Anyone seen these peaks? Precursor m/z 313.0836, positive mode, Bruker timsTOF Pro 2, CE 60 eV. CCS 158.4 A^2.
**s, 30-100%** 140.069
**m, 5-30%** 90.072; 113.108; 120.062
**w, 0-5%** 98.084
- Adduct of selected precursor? [M+H]+
- Molecular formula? C11H15F3N2O3S
- Output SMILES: CC(N1CCN(S(=O)(=O)c2ccco2)CC1)C(F)(F)F
